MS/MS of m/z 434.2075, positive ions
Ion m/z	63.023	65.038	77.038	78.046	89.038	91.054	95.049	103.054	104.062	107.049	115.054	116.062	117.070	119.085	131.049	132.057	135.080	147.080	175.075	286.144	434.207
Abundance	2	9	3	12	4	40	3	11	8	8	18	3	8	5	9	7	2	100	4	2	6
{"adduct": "[M+H]+", "formula": "C25H27N3O4", "name": "3-[5-(3-METHOXYPHENYL)-1,2,4-OXADIAZOL-3-YL]-1-[1-(4-METHOXYPHENYL)CYCLOPROPANECARBONYL]PIPERIDINE", "smiles": "COc1ccc(C2(C(=O)N3CCCC(c4noc(-c5cccc(OC)c5)n4)C3)CC2)cc1", "instrument": "Orbitrap ID-X, MSn scans merged into one pseudo-MS2", "collision_energy": "stepped or merged NCE 20/30/40/60"}
